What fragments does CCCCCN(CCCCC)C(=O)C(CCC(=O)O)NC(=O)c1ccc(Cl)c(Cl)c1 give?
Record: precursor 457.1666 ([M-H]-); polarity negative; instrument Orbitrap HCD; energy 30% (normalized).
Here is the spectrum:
m/e | relative abundance
:-: | :-:
41.9983 | 3
71.0137 | 10
144.9615 | 7
174.9557 | 4
187.9671 | 35
188.9511 | 100
209.9881 | 5
212.0033 | 5
224.2014 | 7
227.9617 | 30
227.9985 | 5
237.9823 | 33
255.9928 | 46
281.9718 | 2
299.9823 | 41
385.1436 | 38
389.1430 | 4
413.1744 | 7
457.1645 | 36
